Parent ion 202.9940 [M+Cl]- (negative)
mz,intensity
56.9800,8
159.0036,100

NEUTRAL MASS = 168.0245
FORMULA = C8H8O2S
INSTRUMENT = Orbitrap ID-X
COLLISION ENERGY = NCE 20
